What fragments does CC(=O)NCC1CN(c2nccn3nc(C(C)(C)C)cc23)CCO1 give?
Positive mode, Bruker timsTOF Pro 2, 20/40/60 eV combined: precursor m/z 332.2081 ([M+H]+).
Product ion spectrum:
mz,intensity
332.210,100
217.146,24
273.172,12
201.114,12
202.122,7
161.083,6
235.156,4
187.099,4
290.198,3
217.109,2
134.072,2
259.156,2
CCS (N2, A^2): 184.5
